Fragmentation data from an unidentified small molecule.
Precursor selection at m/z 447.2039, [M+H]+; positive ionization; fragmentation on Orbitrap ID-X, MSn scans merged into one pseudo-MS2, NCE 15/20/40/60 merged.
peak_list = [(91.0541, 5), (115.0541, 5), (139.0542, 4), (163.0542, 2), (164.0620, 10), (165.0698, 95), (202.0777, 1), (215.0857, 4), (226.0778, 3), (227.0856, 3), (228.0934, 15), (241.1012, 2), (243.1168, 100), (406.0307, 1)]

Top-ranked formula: C28H25F3N2. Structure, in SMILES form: Cc1nc(CC2(C(F)(F)F)CC2)cn1C(c1ccccc1)(c1ccccc1)c1ccccc1.
